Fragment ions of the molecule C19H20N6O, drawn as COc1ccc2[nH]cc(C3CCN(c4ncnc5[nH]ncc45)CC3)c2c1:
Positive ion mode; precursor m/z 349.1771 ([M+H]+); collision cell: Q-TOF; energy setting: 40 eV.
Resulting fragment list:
121.051: 9 (C5H5N4+), 146.061: 10 (C9H8NO+), 148.063: 100 (C6H6N5+), 160.062: 6 (C7H6N5+), 172.076: 9 (C11H10NO+), 173.083: 29 (C9H9N4+)
174.079: 29 (C8H8N5+), 184.076: 9 (C12H10NO+), 186.090: 9 (C12H12NO+), 198.092: 8 (C13H12NO+), 199.099: 15, 200.102: 11
202.109: 36 (C10H12N5+), 265.096: 20, 278.104: 5, 349.178: 53 (C19H21N6O+)
